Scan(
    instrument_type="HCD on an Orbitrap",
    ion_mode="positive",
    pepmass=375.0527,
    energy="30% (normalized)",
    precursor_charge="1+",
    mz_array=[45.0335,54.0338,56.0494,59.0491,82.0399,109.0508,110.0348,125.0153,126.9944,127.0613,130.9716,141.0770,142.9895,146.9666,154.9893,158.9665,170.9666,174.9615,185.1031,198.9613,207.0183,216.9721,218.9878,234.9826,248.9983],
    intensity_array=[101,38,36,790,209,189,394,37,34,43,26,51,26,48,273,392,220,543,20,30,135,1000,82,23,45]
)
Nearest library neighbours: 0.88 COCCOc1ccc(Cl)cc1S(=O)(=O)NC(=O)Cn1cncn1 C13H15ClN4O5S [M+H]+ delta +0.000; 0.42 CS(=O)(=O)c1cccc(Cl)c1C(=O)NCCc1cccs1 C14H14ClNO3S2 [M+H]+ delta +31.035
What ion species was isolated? [M+H]+
Calc. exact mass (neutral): 374.0452
Predicted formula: C13H15ClN4O5S
Top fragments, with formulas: 216.9721 C8H6ClO3S+; 174.9615 C6H4ClO2S+; 158.9665 C6H4ClOS+; 110.0348 C4H4N3O+; 59.0491 C3H7O+
Structure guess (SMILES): COCCOc1ccc(Cl)cc1S(=O)(=O)NC(=O)c1cnnn1C
